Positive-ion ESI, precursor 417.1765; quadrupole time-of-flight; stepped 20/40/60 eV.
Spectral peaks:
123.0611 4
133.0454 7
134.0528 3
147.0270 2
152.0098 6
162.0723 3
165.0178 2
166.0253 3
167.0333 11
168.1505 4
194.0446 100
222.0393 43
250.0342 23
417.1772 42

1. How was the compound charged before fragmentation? [M+H]+
2. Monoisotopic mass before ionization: 416.1682
3. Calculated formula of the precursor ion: C21H26FN4O2S+
4. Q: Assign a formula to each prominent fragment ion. 250.0342 C12H9FNO2S+, 222.0393 C11H9FNOS+, 194.0446 C10H9FNS+, 168.1505 C9H18N3+
5. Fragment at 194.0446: C10H9FNS+
6. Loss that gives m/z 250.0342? C9H17N3
7. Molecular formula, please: C21H25FN4O2S
8. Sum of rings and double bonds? 11
9. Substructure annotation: amide, benzene ring, pyrazole, thiazole, aryl fluoride
10. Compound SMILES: CCc1c(NC(=O)Cn2c(-c3ccc(F)cc3)c(C)sc2=O)cnn1CC(C)C
